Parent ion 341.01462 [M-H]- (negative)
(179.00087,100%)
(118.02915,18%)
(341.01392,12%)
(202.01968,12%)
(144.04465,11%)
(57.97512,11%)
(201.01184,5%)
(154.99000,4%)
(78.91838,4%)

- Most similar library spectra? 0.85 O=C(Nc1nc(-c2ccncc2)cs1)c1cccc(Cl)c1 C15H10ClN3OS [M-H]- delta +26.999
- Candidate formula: C17H11ClN2O2S
- Structural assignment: O=C(Nc1nc2c(s1)COc1ccccc1-2)c1ccccc1Cl
- Instrument: Orbitrap ID-X
- CE: NCE 45%
